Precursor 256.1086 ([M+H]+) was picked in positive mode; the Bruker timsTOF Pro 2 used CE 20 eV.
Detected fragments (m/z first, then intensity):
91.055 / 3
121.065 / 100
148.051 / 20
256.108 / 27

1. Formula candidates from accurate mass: C14H13N3O2 (+2.1 ppm), C12H18NO3P (-4.3 ppm), C8H15F2N3O4 (-6.8 ppm), C6H18ClN7S (-7.7 ppm), C10H19ClFNO3 (-9.5 ppm); 16 CHNOPSFCl formulas within 10 ppm
2. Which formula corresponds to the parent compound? C14H13N3O2
3. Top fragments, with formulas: 148.051 C7H6N3O+; 121.065 C8H9O+; 91.055 C7H7+
4. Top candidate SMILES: COc1cccc(Cn2nc3ccccn3c2=O)c1
